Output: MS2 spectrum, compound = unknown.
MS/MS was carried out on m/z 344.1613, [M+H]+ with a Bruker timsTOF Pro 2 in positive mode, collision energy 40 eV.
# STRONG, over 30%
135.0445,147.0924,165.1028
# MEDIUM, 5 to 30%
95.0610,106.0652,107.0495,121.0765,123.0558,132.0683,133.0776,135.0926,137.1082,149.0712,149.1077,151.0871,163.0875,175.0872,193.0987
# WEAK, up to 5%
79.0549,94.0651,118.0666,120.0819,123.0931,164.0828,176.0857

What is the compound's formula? C18H21N3O4. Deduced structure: Cn1cc(C(=O)NCc2ccc(C(=O)O)cc2)c(C2CCOCC2)n1.
